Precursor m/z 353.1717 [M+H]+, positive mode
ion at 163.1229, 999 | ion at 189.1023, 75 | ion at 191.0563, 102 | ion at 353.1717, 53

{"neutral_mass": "352.1648", "formula": "C18H20N6O2", "fragments": "191.0563 C8H7N4O2+; 189.1023 C11H13N2O+; 163.1229 C10H15N2+", "smiles": "O=C(NCc1nc(-c2ccco2)n[nH]1)N1CCC(c2ccccn2)CC1", "instrument": "Orbitrap ID-X", "collision_energy": "NCE 15"}
